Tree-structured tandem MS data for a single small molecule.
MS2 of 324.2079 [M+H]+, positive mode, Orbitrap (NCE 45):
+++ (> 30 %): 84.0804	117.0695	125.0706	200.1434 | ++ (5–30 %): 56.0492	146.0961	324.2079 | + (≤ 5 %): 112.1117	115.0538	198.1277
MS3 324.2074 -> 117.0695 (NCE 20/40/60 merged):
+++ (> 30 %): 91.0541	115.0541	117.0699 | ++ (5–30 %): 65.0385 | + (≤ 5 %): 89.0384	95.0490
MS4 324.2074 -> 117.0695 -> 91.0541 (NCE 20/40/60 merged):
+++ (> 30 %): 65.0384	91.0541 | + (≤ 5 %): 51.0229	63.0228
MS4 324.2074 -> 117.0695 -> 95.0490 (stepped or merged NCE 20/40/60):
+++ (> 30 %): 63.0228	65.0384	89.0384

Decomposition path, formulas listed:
C20H26N3O+ -(C11H17N3O)-> C9H9+ -(C2H2)-> C7H7+
1. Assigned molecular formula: C20H25N3O
2. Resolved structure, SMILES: CCc1cnc(OC2CCN(C3Cc4ccccc4C3)CC2)nc1
